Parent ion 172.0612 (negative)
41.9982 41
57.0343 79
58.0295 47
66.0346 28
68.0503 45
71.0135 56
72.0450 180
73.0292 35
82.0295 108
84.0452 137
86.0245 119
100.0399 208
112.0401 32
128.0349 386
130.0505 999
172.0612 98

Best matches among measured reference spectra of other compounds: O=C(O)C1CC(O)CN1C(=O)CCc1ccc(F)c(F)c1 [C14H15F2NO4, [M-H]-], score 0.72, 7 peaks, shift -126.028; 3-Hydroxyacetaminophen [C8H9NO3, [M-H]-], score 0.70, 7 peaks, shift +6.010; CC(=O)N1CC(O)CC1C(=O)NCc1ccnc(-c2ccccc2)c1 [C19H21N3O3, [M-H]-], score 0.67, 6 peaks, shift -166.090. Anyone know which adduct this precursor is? [M-H]-. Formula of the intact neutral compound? C7H11NO4. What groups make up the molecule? carboxylic acid; amide; alcohol; pyrrolidine. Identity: Oxaceprol. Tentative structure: CC(=O)N1CC(O)CC1C(=O)O. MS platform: Orbitrap ID-X, MSn scans merged into one pseudo-MS2. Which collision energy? merged NCE 20/30/40/60.
